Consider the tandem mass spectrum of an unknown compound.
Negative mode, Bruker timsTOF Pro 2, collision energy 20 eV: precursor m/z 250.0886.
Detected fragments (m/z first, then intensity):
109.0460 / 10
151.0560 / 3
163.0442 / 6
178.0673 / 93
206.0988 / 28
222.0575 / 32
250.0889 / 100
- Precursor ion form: [M-H]-
- MolecularFormula: C13H14FNO3
- Structure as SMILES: Cc1cc(C(=O)NC2(C(=O)O)CCC2)ccc1F
- What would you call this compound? 1-(4-fluoro-3-methylbenzamido)cyclobutane-1-carboxylic acid
